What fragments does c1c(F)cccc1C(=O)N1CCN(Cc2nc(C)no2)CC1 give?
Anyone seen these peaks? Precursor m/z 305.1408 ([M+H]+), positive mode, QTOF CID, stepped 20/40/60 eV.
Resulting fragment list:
over 30%: 221.1090; 123.0247; 95.0296
5 to 30%: 166.0668; 192.0822
up to 5%: 75.0230; 98.0842
CCS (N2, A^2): 175.9
